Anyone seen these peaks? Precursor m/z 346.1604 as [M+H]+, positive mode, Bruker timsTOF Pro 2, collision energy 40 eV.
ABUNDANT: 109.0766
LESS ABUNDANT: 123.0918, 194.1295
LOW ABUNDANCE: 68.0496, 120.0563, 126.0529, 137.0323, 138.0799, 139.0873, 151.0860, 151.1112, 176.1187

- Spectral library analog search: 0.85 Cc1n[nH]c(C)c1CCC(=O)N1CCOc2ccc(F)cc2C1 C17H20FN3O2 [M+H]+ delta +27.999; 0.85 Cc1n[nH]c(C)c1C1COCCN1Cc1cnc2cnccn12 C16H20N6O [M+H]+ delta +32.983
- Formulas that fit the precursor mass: C23H20FNO (+0.7 ppm), C13H18F3N7O (+1.8 ppm), C15H24FN3O3S (+2.6 ppm), C13H21F2N7S (-4.6 ppm), C14H23F4NO4 (-9.3 ppm); 55 CHNOPSFCl formulas within 10 ppm
- Elemental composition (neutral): C13H18F3N7O
- What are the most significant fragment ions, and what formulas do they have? 194.1295 C10H16N3O+; 139.0873 C7H11N2O+; 123.0918 C7H11N2+; 109.0766 C6H9N2+
- Which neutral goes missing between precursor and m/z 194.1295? C3H3F3N4
- Assigned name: 3-(3,5-dimethyl-1H-pyrazol-4-yl)-4-{[1-(2,2,2-trifluoroethyl)-1H-1,2,3,4-tetrazol-5-yl]methyl}morpholine
- Propose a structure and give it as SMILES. Cc1n[nH]c(C)c1C1COCCN1Cc1nnnn1CC(F)(F)F
